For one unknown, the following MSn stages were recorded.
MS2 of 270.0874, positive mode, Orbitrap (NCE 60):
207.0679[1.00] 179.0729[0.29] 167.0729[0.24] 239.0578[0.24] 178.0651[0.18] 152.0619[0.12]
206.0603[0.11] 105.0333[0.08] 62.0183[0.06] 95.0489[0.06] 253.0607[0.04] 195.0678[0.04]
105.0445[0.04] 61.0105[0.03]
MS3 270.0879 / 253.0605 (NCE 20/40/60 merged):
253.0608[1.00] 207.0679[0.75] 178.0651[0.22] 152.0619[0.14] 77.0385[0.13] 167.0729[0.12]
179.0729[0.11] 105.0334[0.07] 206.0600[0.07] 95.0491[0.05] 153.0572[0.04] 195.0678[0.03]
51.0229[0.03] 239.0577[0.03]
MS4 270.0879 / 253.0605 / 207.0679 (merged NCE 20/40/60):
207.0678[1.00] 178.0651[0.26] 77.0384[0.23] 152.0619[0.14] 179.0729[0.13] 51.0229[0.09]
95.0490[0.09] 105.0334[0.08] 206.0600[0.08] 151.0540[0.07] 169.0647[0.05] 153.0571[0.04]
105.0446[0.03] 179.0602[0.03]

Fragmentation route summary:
C14H12N3O3+, minus H3N gives C14H9N2O3+, minus NO2 gives C14H9NO+
Question: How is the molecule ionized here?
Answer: [M+H]+
Question: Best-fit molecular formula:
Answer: C14H11N3O3
Question: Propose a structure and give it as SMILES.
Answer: O=C1NC(c2ccc([N+](=O)[O-])cc2)Nc2ccccc21
